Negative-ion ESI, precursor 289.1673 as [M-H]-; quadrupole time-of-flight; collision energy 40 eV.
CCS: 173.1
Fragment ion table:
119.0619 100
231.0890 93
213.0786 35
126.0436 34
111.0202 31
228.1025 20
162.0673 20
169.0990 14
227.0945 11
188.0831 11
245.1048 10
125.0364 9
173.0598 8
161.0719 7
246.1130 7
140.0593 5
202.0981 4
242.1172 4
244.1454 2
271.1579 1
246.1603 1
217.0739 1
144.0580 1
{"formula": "C15H22N4O2", "smiles": "CCC(NC(=O)c1cnc(C2CC2)nc1)(C(N)=O)C(C)C"}
